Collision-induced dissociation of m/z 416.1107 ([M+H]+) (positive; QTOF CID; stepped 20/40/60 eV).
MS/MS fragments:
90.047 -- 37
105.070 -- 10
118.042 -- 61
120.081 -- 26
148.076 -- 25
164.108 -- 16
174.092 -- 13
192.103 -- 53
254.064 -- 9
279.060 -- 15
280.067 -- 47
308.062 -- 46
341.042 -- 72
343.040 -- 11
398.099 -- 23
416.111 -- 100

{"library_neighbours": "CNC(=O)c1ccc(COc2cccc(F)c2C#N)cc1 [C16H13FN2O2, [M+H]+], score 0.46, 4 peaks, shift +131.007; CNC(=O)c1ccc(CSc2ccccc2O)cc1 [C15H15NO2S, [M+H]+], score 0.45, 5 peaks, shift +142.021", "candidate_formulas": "C9H15F6N7O5 (-1.1 ppm), C11H22ClN7O6S (-1.6 ppm), C20H21N3O3S2 (+2.4 ppm), C21H14FN7S (+4.5 ppm), C12H19F6N3O4S (+8.1 ppm); 207 CHNOPSFCl formulas within 10 ppm", "formula": "C20H21N3O3S2", "precursor_ion": "C20H22N3O3S2+", "groups": "amide, alcohol, thioether, benzene ring, thiophene, pyrimidine", "smiles": "O=C(NCCCO)c1ccc(CSc2nc3sc4c(c3c(=O)[nH]2)CCC4)cc1"}
